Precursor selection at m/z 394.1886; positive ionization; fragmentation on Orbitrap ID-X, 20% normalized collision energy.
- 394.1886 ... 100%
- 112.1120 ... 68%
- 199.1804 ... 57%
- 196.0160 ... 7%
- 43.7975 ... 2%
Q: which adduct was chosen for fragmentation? [M+H]+. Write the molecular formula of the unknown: C20H28ClN3O3. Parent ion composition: C20H29ClN3O3+. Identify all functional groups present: amide, tertiary amine, benzene ring, piperidine, morpholine, aryl chloride. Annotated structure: O=C(NCC(=O)N1CCC(CCN2CCOCC2)CC1)c1cccc(Cl)c1.
